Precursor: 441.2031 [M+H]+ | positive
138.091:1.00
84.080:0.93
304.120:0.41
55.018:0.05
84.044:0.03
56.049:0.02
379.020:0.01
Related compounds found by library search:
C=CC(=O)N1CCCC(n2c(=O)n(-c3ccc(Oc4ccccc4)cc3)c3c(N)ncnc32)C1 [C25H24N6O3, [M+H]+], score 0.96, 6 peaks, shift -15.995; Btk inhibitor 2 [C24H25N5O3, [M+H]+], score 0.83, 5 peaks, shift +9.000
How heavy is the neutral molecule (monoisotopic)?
440.1961
Which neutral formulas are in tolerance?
C18H34Cl2N4O4 (+0.3 ppm), C25H24N6O2 (-0.6 ppm), C13H31ClF2N6O6 (-0.8 ppm), C20H34ClFO7 (-4.3 ppm), C24H29ClN4O2 (-4.7 ppm); 87 CHNOPSFCl formulas within 5 ppm
Neutral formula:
C25H24N6O2
Which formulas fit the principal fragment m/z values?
304.120 C17H14N5O+, 138.091 C8H12NO+, 84.080 C5H10N+, 55.018 C3H3O+
What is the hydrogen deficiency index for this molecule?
17
Class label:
Diphenylethers
Groups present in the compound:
amide, benzene ring, piperidine, pyrazole, pyrimidine
Proposed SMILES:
C=CC(=O)N1CCCC(n2nc(-c3ccc(Oc4ccccc4)cc3)c3c(N)ncnc32)C1
Can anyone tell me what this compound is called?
Ibrutinib
Instrument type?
Orbitrap ID-X
CE:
NCE 45
